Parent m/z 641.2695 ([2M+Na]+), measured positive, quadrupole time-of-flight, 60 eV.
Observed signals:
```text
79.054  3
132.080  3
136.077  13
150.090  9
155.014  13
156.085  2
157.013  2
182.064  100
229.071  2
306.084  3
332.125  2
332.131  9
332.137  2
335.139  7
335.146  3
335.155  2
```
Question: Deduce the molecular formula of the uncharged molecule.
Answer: C16H23NO3S
Question: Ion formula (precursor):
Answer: C32H46N2NaO6S2+
Question: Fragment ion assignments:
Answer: 155.014 C5H8NaO2S+; 150.090 C9H12NO+
Question: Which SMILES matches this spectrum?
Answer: O=C(c1cccc(C)c1C)N1CCCC(CS(C)(=O)=O)C1
